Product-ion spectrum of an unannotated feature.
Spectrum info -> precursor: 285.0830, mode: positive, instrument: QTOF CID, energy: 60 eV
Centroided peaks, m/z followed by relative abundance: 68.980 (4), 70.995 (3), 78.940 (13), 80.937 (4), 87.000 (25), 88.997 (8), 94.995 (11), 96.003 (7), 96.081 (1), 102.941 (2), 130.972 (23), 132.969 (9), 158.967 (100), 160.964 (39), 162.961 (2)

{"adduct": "[M+H]+", "formula": "C13H17ClN2OS", "rdbe": "6", "smiles": "Cc1csc(C(=O)N2CCCC3CNCC32)c1Cl"}
